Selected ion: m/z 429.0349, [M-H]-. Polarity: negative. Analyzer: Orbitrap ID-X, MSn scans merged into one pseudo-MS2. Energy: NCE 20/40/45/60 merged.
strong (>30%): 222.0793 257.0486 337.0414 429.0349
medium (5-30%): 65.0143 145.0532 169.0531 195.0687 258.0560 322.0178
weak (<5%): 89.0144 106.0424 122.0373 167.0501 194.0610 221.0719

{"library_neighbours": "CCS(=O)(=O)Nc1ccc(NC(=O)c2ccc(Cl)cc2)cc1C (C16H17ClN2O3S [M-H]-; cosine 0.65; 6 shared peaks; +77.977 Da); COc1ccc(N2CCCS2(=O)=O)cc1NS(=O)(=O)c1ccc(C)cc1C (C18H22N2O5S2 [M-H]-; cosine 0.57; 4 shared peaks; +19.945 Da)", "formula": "C17H19ClN2O5S2", "precursor_ion": "C17H18ClN2O5S2-", "smiles": "COc1ccc(S(=O)(=O)Nc2ccc(Cl)c(N3CCCS3(=O)=O)c2)cc1C"}
